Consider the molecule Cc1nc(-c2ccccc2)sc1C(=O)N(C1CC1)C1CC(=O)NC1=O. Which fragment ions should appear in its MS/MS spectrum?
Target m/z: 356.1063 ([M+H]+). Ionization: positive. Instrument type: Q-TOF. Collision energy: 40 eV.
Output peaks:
104.050 20
121.012 24
174.038 37 C10H8NS+
175.046 43 C10H9NS+
176.053 27 C10H10NS+
202.032 100 C11H8NOS+
243.059 33 C13H11N2OS+
356.107 22 C18H18N3O3S+
CCS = 186.8
